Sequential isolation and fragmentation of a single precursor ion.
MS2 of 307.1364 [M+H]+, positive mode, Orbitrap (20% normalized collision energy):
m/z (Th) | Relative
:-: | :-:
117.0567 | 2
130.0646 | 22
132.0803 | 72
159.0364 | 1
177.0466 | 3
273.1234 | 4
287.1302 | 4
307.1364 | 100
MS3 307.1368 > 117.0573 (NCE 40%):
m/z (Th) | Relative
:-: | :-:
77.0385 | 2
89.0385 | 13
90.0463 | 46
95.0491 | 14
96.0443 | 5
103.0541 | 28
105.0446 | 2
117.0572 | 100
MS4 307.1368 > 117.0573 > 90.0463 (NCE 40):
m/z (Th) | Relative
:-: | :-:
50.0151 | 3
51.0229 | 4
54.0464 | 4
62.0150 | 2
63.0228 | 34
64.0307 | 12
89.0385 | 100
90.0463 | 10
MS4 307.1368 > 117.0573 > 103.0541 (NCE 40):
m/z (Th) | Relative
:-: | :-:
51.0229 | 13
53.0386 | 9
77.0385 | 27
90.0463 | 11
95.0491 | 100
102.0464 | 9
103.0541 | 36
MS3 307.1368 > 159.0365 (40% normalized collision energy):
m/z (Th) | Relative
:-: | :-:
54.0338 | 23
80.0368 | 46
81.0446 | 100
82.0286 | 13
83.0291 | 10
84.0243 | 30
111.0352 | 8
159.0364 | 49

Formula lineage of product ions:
C15H17F2N4O+ -(C9H12N2)-> C6H5F2N2O+
Molecular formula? C15H16F2N4O
Predicted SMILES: Cn1nc(C(=O)NC(c2cccnc2)C2CC2)cc1C(F)F
